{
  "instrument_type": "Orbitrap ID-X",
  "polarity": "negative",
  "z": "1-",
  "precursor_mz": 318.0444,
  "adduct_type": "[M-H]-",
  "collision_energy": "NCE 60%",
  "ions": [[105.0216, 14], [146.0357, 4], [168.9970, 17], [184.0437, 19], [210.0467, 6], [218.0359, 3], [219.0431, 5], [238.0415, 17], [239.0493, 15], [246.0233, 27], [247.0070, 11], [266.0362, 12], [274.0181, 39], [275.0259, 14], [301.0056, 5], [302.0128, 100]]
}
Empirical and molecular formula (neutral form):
C15H11ClFN3O2
Interpreted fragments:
302.0128 C14H6ClFN3O2-; 274.0181 C13H6ClFN3O-; 266.0362 C14H5FN3O2-; 238.0415 C13H5FN3O-; 146.0357 C7H4N3O-
Determine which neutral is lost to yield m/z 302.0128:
CH4
So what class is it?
Organoheterocyclic compounds > Diazanaphthalenes > Benzodiazines
Enter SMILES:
COc1cc2ncnc(Nc3ccc(F)c(Cl)c3)c2cc1O
